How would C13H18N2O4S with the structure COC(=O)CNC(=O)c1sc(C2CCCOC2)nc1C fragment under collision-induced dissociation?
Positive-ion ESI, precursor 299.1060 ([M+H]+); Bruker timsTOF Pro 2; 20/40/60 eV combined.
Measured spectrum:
299.107|100%,
239.085|11%,
221.075|6%,
210.059|17%,
193.048|2%,
192.048|11%,
182.064|4%,
169.043|2%,
164.054|6%,
150.038|2%,
140.017|13%,
138.038|2%,
112.022|5%,
111.027|6%,
94.065|3%,
77.039|2%,
71.049|5%,
70.995|4%
